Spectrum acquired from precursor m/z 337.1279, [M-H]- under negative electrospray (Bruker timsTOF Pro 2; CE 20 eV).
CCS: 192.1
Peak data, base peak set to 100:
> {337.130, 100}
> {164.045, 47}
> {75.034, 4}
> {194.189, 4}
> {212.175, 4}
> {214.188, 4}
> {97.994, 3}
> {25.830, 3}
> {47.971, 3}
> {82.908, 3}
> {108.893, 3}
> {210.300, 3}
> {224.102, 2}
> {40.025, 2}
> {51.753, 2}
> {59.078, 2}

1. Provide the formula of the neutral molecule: C16H17F3N4O
2. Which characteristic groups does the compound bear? urea, benzene ring, pyrazole, trifluoromethyl
3. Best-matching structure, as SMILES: CN(C(=O)Nc1cnn(CC(F)(F)F)c1)C1CCc2ccccc21
4. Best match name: 3-(2,3-dihydro-1H-inden-1-yl)-3-methyl-1-[1-(2,2,2-trifluoroethyl)-1H-pyrazol-4-yl]urea
